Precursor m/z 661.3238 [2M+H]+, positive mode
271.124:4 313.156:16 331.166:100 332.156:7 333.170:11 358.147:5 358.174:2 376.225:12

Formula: C18H22N2O4
2D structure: CC(C)Oc1ccc(C#N)cc1NC(=O)CC1(C(=O)O)CCCC1
Instrument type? Bruker timsTOF Pro 2
Collision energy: 20 eV
CCS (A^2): 259.6
